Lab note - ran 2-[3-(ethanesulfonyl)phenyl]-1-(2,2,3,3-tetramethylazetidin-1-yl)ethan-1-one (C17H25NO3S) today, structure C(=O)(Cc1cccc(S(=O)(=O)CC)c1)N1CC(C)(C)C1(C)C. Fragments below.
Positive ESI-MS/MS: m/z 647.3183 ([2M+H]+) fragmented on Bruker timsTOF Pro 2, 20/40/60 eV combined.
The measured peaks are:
183.0478=51 | 240.0689=183 | 268.1004=58 | 295.1352=30 | 324.1631=1000.
CCS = 246.7
